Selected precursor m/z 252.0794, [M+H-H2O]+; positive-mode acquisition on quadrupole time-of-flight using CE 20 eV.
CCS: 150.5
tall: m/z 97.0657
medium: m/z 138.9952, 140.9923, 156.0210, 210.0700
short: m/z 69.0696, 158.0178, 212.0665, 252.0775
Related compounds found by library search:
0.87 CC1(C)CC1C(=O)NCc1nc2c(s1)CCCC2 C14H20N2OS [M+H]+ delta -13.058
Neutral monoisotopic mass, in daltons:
269.0819
Formula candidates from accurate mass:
C14H11F4N (-0.3 ppm), C13H16ClNO3 (+3.0 ppm), C16H12FNO2 (-9.4 ppm); 27 CHNOPSFCl formulas within 10 ppm
Anyone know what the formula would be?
C13H16ClNO3
IHD?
6
Give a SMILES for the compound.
CCC(C)(CC(=O)O)NC(=O)c1ccccc1Cl
Name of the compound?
3-[(2-chlorophenyl)formamido]-3-methylpentanoic acid
